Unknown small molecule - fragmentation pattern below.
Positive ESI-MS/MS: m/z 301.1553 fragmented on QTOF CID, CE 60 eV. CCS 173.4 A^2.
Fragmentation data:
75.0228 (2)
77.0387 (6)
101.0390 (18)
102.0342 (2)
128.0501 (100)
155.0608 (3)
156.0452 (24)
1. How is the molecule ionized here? [M+H]+
2. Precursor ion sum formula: C17H21N2O3+
3. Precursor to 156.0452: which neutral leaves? C7H15NO2
4. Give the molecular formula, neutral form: C17H20N2O3
5. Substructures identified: ester, amide, methoxy, benzene ring, pyridine
6. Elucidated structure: COC(=O)C(NC(=O)c1cccc2cccnc12)C(C)(C)C
